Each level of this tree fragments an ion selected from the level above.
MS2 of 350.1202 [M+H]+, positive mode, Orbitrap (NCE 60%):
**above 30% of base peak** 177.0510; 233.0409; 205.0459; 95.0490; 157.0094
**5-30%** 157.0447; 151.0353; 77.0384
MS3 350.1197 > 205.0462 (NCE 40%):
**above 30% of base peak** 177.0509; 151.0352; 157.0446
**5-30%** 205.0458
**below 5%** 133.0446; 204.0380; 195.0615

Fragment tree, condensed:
C18H18F2NO4+ -(C6H11NO3)-> C12H7F2O+
FORMULA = C18H17F2NO4
SMILES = O=C(c1cc(F)c(Oc2ccccc2)c(F)c1)N1CC(O)CC1CO
